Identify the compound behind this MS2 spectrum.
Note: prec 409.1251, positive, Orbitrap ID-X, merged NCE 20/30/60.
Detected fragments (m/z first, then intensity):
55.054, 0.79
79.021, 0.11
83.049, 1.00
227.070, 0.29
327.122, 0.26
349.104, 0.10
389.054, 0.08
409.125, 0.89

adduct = [M+Na]+
formula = C21H22O7
name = DL-Praeruptorin A
smiles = CC=C(C)C(=O)OC1C(OC(C)=O)c2c(ccc3ccc(=O)oc23)OC1(C)C
main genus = Peucedanum
